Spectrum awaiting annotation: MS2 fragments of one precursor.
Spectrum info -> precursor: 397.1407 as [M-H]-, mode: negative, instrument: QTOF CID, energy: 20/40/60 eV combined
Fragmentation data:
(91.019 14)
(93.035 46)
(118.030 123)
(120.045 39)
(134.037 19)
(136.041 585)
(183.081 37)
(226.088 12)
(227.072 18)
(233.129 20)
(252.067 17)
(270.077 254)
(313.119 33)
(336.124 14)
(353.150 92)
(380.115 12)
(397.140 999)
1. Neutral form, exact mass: 398.1478
2. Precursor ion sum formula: C21H21N2O6-
3. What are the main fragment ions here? 353.150 C20H21N2O4-, 136.041 C7H6NO2-, 120.045 C7H6NO-, 118.030 C7H4NO-, 93.035 C6H5O-
4. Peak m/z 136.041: C7H6NO2-
5. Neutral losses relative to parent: CO2 (carbon dioxide) to 353.150
6. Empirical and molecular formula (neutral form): C21H22N2O6
7. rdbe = 12
8. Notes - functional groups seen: carboxylic acid, amide, benzene ring, morpholine
9. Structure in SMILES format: NC(=O)c1ccccc1OCc1cccc(C(=O)N2CCOC(CC(=O)O)C2)c1
